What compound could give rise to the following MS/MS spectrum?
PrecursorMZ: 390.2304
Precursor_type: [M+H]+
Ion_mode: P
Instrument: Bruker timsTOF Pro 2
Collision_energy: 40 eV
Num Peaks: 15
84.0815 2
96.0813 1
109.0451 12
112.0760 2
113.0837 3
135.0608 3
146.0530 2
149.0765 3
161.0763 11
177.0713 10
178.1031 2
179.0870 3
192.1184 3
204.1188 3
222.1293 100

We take [M+H]+, so the intact neutral weighs 390.2304 - 1.0073 = 389.2231 Da.
10 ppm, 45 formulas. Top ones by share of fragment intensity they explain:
C20H28FN5O2 +1.1 ppm, 99%
C17H29F2N5O3 -1.9 ppm, 84%
C18H33FN3O3P -3.2 ppm, 83%
Best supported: C20H28FN5O2, mass error +1.1 ppm, RDBE 9.
Candidate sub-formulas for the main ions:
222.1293 C13H17FNO+, loss of C7H12N4O
177.0713 C11H10FO+, loss of C9H19N5O
161.0763 C11H10F+, loss of C9H19N5O2
149.0765 C10H10F+, loss of C10H19N5O2
135.0608 C9H8F+, loss of C11H21N5O2
109.0451 C7H6F+, loss of C13H23N5O2; fluorobenzyl
Best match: OCC1(Cc2ccc(F)cc2)CCN(Cc2nnnn2CC2CCOCC2)C1 [C20H28FN5O2]
